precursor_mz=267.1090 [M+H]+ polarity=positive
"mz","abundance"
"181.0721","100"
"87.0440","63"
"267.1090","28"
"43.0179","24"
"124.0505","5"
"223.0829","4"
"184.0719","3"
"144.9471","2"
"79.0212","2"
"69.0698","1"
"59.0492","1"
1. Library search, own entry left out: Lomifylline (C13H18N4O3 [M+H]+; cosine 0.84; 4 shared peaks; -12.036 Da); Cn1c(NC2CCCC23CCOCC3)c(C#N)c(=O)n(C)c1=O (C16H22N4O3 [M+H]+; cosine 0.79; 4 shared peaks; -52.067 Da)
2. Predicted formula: C11H14N4O4
3. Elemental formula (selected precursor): C11H15N4O4+
4. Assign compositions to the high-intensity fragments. 223.0829 C9H11N4O3+, 181.0721 C7H9N4O2+, 87.0440 C4H7O2+, 43.0179 C2H3O+
5. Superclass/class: Purines and purine derivatives
6. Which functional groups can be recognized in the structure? imidazole, pyrimidine
7. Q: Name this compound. Doxofylline
8. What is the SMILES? Cn1c(=O)c2c(ncn2CC2OCCO2)n(C)c1=O
9. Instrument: Orbitrap ID-X
10. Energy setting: NCE 30%
